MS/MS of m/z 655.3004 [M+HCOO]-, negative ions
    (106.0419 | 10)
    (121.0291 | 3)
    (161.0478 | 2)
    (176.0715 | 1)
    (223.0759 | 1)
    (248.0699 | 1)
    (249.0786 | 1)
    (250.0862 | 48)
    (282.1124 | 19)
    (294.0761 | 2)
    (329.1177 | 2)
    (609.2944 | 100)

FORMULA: C37H42N2O6
PRECURSOR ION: C38H43N2O8-
FRAGMENTS: 609.2944 C37H41N2O6-, 282.1124 C17H16NO3-, 250.0862 C16H12NO2-
CLASS: Organoheterocyclic compounds > Isoquinolines and derivatives > Benzylisoquinolines
GROUPS: phenol; methoxy; tertiary amine; benzene ring
NAME: Liensinine
SMILES: COc1cc2c(cc1OC)C(Cc1ccc(O)c(Oc3cc4c(cc3OC)CCN(C)C4Cc3ccc(O)cc3)c1)N(C)CC2
MAIN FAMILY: Nelumbonaceae
INSTRUMENT: Orbitrap ID-X
COLLISION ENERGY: stepped or merged NCE 15/20/60
